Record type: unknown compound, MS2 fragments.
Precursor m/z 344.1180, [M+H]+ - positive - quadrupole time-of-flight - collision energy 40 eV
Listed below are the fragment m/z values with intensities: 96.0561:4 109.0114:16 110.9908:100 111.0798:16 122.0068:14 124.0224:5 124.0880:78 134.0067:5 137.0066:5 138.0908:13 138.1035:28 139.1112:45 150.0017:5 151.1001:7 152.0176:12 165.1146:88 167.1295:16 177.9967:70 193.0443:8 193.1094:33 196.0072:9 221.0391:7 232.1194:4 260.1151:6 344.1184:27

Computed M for [M+H]+: 344.1180 - 1.0073 = 343.1107
Elemental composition C16H17N5O2S (+1.2 ppm, RDBE 11), picked from 69 formulas within 10 ppm.
Fragments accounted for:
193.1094 C9H13N4O+, loss of C7H5NOS
177.9967 C8H4NO2S+, loss of C8H14N4
165.1146 C8H13N4+, loss of C8H5NO2S
138.1035 C7H12N3+, loss of C9H6N2O2S
124.0880 C6H10N3+, loss of C10H8N2O2S
Observed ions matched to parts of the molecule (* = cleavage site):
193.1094 *C(=O)N1CCn2c(nnc2C(C)C)C1
177.9967 *C(=O)c1cc(-c2cccs2)on1
165.1146 *N1CCn2c(nnc2C(C)C)C1
The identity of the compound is CC(C)c1nnc2n1CCN(C(=O)c1cc(-c3cccs3)on1)C2, formula C16H17N5O2S.
